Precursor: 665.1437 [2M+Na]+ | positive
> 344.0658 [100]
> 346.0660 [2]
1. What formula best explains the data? C16H16ClNO4
2. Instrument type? Bruker timsTOF Pro 2
3. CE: 20/40/60 eV combined
4. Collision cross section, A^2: 231.7
